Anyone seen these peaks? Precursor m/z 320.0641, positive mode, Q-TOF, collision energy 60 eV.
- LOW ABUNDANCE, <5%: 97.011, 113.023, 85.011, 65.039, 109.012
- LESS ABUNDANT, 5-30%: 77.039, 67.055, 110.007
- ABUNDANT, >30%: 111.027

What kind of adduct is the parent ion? [M+H]+. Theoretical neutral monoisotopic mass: 319.0562. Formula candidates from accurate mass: C10H14FN5O2S2 (-1.5 ppm), C7H12F3N5O4S (+1.9 ppm), C13H13N5OS2 (+2.1 ppm), C8H15ClFN3O7 (-4.5 ppm), C11H4F3N9 (+8.3 ppm); 76 CHNOPSFCl formulas within 10 ppm. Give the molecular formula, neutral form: C13H13N5OS2. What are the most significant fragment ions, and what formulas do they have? 111.027 C6H7S+; 110.007 C5H4NS+; 97.011 C5H5S+. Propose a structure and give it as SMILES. CC(NC(=O)Cn1nnc(-c2cccs2)n1)c1cccs1.
